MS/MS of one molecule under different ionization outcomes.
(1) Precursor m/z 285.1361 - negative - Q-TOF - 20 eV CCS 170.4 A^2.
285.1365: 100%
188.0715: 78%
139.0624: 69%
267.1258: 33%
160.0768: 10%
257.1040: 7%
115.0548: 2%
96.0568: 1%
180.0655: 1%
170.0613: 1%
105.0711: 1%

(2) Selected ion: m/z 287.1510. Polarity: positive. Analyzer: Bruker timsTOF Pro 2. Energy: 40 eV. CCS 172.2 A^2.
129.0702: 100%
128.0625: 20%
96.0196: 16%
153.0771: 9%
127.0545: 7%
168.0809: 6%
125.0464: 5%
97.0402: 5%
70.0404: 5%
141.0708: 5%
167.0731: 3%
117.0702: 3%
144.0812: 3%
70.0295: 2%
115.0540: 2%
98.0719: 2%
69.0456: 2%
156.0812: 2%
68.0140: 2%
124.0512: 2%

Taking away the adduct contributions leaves 286.1434 from 285.1361 as [M-H]-; 286.1437 from 287.1510 as [M+H]+.
formula: C15H18N4O2
fragments: from the [M-H]- precursor, 267.1258 C15H15N4O-, 257.1040 C13H13N4O2-, 188.0715 C11H10NO2-, 160.0768 C10H10NO-, 139.0624 C5H7N4O-
smiles: C(C)n1nncc1C(=O)NCC1(O)Cc2ccccc2C1
